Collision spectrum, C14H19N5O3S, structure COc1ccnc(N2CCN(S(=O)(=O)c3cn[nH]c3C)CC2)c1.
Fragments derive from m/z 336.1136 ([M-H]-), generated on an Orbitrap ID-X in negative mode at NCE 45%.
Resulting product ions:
143.999	999
96.032	234
80.037	154	C4H4N2-
174.034	80	C5H8N3O2S-
336.113	68	C14H18N5O3S-
79.957	28	O3S-
81.045	24	C4H5N2-
